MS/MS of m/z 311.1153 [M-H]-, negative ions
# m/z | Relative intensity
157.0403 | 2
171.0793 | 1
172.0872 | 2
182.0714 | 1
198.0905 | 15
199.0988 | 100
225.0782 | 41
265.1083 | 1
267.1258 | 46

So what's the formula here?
C16H16N4O3
Structure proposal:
C(=O)(O)C1(C(=O)Nc2cccc(-c3nc(C4CC4)n[nH]3)c2)CC1
Which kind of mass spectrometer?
Bruker timsTOF Pro 2
Which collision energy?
40 eV
Collision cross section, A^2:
183.8
